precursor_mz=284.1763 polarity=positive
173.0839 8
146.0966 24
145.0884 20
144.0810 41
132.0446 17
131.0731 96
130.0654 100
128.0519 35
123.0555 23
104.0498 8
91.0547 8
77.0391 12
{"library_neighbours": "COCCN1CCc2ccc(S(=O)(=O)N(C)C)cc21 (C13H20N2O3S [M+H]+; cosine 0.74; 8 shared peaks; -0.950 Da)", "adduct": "[M+H]+", "neutral_mass": "283.1685", "formula": "C17H21N3O", "fragments": "144.0810 C10H10N+, 131.0731 C9H9N+, 130.0654 C9H8N+", "smiles": "Cc1cnn(C)c1C(=O)N1c2ccccc2C(C)(C)C1C", "instrument": "Bruker timsTOF Pro 2", "collision_energy": "60 eV", "ccs": "168.8"}
